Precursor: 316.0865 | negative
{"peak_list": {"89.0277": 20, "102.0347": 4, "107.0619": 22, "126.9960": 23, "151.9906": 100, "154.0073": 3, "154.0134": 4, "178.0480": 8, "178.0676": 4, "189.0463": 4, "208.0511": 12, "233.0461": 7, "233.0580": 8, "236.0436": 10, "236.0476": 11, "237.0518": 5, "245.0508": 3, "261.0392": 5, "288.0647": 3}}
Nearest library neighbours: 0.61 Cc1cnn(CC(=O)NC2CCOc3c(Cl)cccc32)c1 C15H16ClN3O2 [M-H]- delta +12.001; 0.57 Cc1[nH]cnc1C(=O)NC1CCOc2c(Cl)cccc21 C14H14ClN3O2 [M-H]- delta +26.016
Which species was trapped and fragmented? [M-H]-
Exact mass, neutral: 317.0931
Which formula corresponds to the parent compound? C16H16ClN3O2
m/z 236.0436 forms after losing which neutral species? C3H9Cl
Compound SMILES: CNc1cc(C(=O)NC2CCOc3c(Cl)cccc32)ccn1
Instrument: Bruker timsTOF Pro 2
CE: 60 eV
CCS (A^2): 178.8
